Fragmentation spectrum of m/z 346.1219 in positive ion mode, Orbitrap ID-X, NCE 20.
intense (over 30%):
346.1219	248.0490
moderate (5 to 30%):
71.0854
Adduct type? [M+H]+
Possible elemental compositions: C17H19N3O3S (-0.3 ppm), C10H13F6N7 (+2.8 ppm), C12H14F3N7O2 (-4.3 ppm); 37 CHNOPSFCl formulas within 5 ppm
Elemental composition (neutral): C17H19N3O3S
Structure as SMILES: C(C)C(CC)C(=O)Nc1nc(-c2ccc3c(c2)NC(=O)CO3)cs1
